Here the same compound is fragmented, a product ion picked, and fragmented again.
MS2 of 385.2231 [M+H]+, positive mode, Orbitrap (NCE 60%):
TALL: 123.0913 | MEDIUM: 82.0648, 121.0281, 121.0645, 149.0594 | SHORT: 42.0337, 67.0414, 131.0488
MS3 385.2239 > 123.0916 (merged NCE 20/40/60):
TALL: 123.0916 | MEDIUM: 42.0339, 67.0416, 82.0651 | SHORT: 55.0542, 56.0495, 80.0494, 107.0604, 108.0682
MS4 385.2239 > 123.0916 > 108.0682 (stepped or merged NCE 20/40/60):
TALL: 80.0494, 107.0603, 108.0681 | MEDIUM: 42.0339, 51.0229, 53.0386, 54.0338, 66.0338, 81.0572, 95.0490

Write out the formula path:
C21H29N4O3+ -(C14H18N2O3)-> C7H11N2+ -(CH3)-> C6H8N2+
FORMULA: C21H28N4O3
SMILES: CCOc1ccccc1C(=O)N1CCCC1C(=O)NC(C)c1cn(C)nc1C
